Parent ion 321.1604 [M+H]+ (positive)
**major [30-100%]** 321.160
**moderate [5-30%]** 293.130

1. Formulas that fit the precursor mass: C14H26Cl2N4 (-1.0 ppm), C8H23F2N6O3P (-1.9 ppm), C20H20N2O2 (+2.0 ppm), C18H25O3P (-3.1 ppm), C15H21ClN6 (+4.7 ppm); 20 CHNOPSFCl formulas within 5 ppm
2. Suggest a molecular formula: C20H20N2O2
3. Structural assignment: CCOC(=O)c1cccc(Nc2cc(C)nc3ccc(C)cc23)c1
4. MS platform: Orbitrap ID-X
5. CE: NCE 20
